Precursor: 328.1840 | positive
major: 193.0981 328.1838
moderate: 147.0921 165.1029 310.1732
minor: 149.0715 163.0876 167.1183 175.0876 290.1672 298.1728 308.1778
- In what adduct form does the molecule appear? [M+H]+
- Give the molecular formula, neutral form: C16H23F2N3O2
- What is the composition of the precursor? C16H24F2N3O2+
- Assigned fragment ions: 310.1732 C16H22F2N3O+, 193.0981 C10H13N2O2+, 147.0921 C9H11N2+
- Deduced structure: Cn1cc(C(=O)NCC2CCC(F)(F)C2)c(C2CCOCC2)n1
- Which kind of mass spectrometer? Bruker timsTOF Pro 2
- Which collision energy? 20 eV
